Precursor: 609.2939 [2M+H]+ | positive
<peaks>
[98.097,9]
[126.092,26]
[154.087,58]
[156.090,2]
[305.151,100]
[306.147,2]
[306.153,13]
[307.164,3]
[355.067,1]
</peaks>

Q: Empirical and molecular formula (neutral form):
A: C16H20N2O4
Q: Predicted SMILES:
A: O=C(CN1CCCCCC1=O)NCc1cccc(C(=O)O)c1
Q: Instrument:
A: Bruker timsTOF Pro 2
Q: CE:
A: 20/40/60 eV combined
Q: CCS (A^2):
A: 229.0
